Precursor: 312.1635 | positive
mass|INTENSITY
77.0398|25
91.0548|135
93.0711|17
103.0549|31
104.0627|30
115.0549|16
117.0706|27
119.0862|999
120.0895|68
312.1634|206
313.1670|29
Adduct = [M+H]+
Neutral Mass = 311.1555
Formula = C16H25NO3S
Smiles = Cc1cc(C)cc(CN(C)CC2(O)CCS(=O)(=O)CC2)c1
Instrument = Bruker timsTOF Pro 2
Collision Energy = 20/40/60 eV combined
Ccs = 175.4
